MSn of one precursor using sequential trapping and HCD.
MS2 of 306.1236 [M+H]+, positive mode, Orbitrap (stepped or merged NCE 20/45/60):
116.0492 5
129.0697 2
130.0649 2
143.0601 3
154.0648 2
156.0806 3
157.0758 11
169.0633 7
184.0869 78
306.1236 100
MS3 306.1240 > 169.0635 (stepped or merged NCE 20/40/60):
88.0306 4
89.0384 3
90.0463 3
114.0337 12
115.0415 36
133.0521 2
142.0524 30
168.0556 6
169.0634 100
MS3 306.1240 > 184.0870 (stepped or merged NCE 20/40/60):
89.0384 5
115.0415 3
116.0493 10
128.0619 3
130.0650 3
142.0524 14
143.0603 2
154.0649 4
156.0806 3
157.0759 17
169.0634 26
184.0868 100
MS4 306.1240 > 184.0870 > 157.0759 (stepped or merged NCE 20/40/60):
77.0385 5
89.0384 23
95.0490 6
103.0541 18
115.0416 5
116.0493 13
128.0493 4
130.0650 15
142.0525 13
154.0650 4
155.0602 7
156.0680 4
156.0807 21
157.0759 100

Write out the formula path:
C18H16N3O2+ -(C8H9O2)-> C10H7N3+
C18H16N3O2+ -(C7H6O2)-> C11H10N3+ -(CHN)-> C10H9N2+
State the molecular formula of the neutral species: C18H15N3O2. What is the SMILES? Cc1cc2n(n1)C(c1ccc3c(c1)OCO3)Nc1ccccc1-2. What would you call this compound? 5-Benzo[1,3]dioxol-5-yl-2-methyl-5,6-dihydro-pyrazolo[1,5-c]quinazoline.
